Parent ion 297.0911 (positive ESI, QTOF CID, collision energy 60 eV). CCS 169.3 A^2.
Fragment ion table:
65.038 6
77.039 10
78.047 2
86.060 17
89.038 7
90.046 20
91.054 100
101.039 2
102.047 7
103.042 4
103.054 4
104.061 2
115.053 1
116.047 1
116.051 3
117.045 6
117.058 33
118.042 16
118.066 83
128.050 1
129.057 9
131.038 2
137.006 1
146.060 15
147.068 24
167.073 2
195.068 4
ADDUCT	[M+H]+
FORMULA	C13H16N2O4S
GROUPS	lactam, sulfonamide, benzene ring, morpholine
SMILES	O=C1NCCc2ccc(S(=O)(=O)N3CCOCC3)cc21
